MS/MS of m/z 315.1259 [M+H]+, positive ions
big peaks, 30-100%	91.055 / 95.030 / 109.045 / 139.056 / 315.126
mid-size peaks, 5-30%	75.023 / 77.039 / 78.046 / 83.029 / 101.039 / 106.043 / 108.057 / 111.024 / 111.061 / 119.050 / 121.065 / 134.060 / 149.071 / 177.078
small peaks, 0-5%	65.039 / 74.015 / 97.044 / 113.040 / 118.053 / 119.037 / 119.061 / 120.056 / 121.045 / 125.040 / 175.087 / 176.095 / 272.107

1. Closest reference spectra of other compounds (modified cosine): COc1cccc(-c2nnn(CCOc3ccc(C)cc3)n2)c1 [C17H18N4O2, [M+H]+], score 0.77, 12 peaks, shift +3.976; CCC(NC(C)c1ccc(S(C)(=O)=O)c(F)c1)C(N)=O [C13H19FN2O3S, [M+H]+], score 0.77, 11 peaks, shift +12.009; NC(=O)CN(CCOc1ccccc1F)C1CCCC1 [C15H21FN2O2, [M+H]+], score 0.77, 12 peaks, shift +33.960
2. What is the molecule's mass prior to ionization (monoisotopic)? 314.1179
3. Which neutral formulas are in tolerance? C16H15FN4O2 (+2.3 ppm), C13H25ClFO3P (-8.8 ppm), C10H20ClFN4O4 (+9.3 ppm); 45 CHNOPSFCl formulas within 10 ppm
4. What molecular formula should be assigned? C16H15FN4O2
5. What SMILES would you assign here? COc1cccc(-c2nnn(CCOc3ccccc3F)n2)c1
6. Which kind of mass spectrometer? Bruker timsTOF Pro 2
7. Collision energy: stepped 20/40/60 eV
8. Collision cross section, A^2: 172.4
